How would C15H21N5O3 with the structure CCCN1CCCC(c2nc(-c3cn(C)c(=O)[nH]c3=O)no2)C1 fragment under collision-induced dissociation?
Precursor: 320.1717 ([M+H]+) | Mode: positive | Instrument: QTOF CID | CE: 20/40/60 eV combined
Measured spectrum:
Major (above 30% of base peak): m/z 126.128 [C8H16N+]; 154.123; 320.172 [C15H22N5O3+]
Moderate (5-30%): m/z 84.081 [C5H10N+]; 86.097 [C5H12N+]; 98.096 [C6H12N+]; 136.051; 150.030; 150.092
Minor (below 5%): m/z 112.075; 112.112 [C7H14N+]; 124.051; 152.107
